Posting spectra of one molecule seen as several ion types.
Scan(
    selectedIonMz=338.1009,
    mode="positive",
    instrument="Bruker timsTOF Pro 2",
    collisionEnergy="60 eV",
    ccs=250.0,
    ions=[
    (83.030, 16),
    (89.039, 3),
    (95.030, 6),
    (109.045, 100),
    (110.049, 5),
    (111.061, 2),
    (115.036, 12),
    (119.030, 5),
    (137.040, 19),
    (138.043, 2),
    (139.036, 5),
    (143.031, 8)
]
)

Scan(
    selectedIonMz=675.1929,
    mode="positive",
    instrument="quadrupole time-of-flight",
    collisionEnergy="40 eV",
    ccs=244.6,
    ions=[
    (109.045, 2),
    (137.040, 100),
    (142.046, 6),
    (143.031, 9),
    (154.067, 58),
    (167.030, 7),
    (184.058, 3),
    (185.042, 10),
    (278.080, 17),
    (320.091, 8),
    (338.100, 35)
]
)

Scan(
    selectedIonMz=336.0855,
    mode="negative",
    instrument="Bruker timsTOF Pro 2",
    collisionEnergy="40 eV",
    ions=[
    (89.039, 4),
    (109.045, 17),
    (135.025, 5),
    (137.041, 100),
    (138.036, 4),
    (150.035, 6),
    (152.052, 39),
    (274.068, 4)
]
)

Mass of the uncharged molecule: 337.0936 from 338.1009 as [M+H]+, 337.0928 from 675.1929 as [2M+H]+, 337.0928 from 336.0855 as [M-H]-.
{"formula": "C17H14F3NO3", "fragments": "from the [M-H]- precursor, 274.068 C15H10F2NO2-, 152.052 C8H7FNO-, 138.036 C7H5FNO-, 137.041 C8H6FO-, 109.045 C7H6F-", "smiles": "Cc1c(F)cccc1C(=O)NC(CC(=O)O)c1ccc(F)cc1F"}
